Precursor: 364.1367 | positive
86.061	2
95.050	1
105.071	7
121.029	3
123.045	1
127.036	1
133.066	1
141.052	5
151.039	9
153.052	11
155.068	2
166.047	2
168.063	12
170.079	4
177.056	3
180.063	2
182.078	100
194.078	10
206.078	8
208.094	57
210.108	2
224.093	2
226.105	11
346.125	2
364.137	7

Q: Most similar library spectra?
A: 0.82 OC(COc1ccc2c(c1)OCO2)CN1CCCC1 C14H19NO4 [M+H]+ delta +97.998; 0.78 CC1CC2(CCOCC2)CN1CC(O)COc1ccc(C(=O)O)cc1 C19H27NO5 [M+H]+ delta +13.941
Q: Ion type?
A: [M+H]+
Q: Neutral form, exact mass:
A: 363.1282
Q: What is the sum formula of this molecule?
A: C19H19F2NO4
Q: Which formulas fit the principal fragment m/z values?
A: 226.105 C12H14F2NO+, 208.094 C12H12F2N+, 206.078 C12H10F2N+, 194.078 C11H10F2N+, 182.078 C10H10F2N+, 168.063 C9H8F2N+, 153.052 C9H7F2+, 151.039 C8H7O3+
Q: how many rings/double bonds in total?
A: 10
Q: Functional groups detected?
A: carboxylic acid, alcohol, tertiary amine, benzene ring, aryl fluoride
Q: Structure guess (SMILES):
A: O=C(O)c1ccc(OCC(O)CN2CCc3c(F)cc(F)cc3C2)cc1
Q: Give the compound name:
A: 4-[3-(5,7-difluoro-1,2,3,4-tetrahydroisoquinolin-2-yl)-2-hydroxypropoxy]benzoic acid
Q: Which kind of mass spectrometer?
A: Bruker timsTOF Pro 2
Q: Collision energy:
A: 40 eV
Q: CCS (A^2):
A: 186.1
